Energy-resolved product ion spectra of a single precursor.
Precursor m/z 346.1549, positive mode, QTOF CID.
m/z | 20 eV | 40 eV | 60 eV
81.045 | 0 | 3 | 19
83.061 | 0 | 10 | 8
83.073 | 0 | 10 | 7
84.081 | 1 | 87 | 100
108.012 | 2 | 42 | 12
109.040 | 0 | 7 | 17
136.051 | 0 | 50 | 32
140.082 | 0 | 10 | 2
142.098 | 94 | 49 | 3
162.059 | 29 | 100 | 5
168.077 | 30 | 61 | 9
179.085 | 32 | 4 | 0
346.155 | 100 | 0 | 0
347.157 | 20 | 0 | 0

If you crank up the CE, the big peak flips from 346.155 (C13H24N5O4S+) to 84.081 (C5H10N+).
Q: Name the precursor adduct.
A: [M+H]+
Q: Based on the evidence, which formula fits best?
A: C13H23N5O4S
Q: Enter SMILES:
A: COCCn1cc(NC(=O)NC2CCN(S(C)(=O)=O)CC2)cn1
